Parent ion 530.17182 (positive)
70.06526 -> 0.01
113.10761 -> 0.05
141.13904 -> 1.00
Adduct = [M+H]+
Neutral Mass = 529.1647
Formula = C26H29Cl2N5O3
Class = Organoheterocyclic compounds > Quinolines and derivatives > Aminoquinolines and derivatives
Groups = methoxy; tertiary amine; aniline nitrogen; nitrile; benzene ring; pyridine; piperazine
Smiles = COc1cc(Nc2c(C#N)cnc3cc(OCCCN4CCN(C)CC4)c(OC)cc23)c(Cl)cc1Cl
Name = Bosutinib
Instrument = Orbitrap ID-X
Collision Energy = NCE 30
